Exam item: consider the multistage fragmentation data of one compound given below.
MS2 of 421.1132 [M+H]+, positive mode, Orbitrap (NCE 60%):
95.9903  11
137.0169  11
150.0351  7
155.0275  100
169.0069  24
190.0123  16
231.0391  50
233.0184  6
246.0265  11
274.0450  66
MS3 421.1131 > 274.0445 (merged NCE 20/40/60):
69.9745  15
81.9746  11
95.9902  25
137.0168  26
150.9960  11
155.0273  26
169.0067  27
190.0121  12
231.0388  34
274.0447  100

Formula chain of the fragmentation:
C22H18FN4O2S+ -(C9H9NO)-> C13H9FN3OS+
{"formula": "C22H17FN4O2S", "smiles": "Cc1nc2c(=O)n(CC(=O)N3CCc4ccccc43)nc(-c3ccc(F)cc3)c2s1"}
